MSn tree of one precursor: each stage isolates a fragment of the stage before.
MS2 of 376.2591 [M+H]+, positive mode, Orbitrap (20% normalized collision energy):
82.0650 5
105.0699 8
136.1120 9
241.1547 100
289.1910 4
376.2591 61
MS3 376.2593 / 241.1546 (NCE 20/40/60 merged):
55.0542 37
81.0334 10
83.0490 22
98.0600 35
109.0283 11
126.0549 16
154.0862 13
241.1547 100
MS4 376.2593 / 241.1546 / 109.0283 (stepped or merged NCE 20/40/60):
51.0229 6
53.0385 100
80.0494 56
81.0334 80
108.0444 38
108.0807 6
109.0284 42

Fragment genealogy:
C21H34N3O3+, minus C9H13N gives C12H21N2O3+
FORMULA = C21H33N3O3
SMILES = CCOC1CC(CNC(=O)N(C)Cc2cccc(C)c2)(N2CCOCC2)C1
